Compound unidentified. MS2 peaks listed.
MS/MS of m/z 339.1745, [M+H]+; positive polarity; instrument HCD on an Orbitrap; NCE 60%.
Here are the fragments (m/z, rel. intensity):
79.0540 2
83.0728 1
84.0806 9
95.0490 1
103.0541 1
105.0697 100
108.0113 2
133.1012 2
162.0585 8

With [M+H]+ as the ion type, we get M = 339.1745 - 1.0073 = 338.1672.
21 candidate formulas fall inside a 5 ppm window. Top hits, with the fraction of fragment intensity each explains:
C17H24ClFN4 -0.4 ppm, 100%
C15H20F2N6O +1.6 ppm, 100%
C17H26N2O3S +2.4 ppm, 100%
C15H23FN6S -4.9 ppm, 100%
C17H26N2O3S and C17H24ClFN4 explain the fragments about equally well. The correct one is C17H26N2O3S (+2.4 ppm, RDBE 6).
Fragment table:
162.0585 C6H12NO2S+, loss of C11H15NO
105.0697 C8H9+, loss of C9H18N2O3S
84.0806 C5H10N+, loss of C12H17NO3S; tetrahydropyridinium (piperidine type)
Substructure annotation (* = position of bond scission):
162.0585 *C1CCCN(S(C)(=O)=O)C1
105.0697 *C(*)c1ccc(C)cc1
84.0806 *C1CCCN(*)C1
These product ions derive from CCC(NC(=O)C1CCCN(S(C)(=O)=O)C1)c1ccc(C)cc1, molecular formula C17H26N2O3S.
